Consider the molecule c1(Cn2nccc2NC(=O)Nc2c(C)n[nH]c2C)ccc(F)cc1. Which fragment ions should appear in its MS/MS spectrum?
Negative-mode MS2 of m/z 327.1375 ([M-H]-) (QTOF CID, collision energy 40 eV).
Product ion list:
81.034: 100; 136.052: 99; 149.052: 20; 190.079: 20; 95.031: 12; 188.062: 11; 94.042: 10
CCS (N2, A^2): 179.1
